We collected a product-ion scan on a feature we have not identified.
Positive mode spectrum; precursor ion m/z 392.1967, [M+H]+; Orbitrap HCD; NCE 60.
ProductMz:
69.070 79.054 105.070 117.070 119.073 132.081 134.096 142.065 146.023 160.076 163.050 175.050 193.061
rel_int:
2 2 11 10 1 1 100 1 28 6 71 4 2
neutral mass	391.1896
precursor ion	C23H26N3O3+
fragments	175.050 C9H7N2O2+; 163.050 C8H7N2O2+; 160.076 C10H10NO+; 146.023 C8H4NO2+; 134.096 C9H12N+; 117.070 C9H9+; 105.070 C8H9+
formula	C23H25N3O3
rdbe	13
groups	amide, benzene ring, pyrimidine
smiles	O=C(CCCCCn1c(=O)[nH]c2ccccc2c1=O)N1CCc2ccccc2C1
